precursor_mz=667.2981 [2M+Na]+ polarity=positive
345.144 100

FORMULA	C17H18N6O
FRAGMENTS	345.144 C17H18N6NaO+
RDBE	12
INSTRUMENT	Bruker timsTOF Pro 2
COLLISION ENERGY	stepped 20/40/60 eV
CCS	252.4
